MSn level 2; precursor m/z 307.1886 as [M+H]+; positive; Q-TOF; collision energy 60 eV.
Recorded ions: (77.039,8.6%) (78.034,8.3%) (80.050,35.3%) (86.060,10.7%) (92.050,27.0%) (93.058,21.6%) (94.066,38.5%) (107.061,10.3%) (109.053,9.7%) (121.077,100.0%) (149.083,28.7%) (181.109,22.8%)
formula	C14H22N6O2
smiles	COC1CN(Cc2nc(C(C)(C)C)no2)CC1c1c[nH]nn1
